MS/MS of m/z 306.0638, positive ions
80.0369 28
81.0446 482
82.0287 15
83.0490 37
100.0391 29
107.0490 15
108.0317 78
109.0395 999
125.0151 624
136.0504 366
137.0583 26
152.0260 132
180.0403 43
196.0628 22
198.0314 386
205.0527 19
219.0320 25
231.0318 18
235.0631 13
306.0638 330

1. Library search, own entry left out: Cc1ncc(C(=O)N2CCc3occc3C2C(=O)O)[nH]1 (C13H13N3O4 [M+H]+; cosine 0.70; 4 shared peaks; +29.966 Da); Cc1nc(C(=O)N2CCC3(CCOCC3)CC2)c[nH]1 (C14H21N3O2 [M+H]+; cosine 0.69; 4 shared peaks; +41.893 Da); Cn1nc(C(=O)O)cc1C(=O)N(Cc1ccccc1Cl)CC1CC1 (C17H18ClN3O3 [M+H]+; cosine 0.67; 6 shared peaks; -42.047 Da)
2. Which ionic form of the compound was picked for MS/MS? [M+H]+
3. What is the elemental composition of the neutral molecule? C14H12ClN3O3
4. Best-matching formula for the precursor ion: C14H13ClN3O3+
5. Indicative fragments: 125.0151 = chlorobenzyl
6. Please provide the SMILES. O=C(O)CN(Cc1ccc(Cl)cc1)C(=O)c1ccnnc1
7. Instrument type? Orbitrap ID-X
8. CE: NCE 30
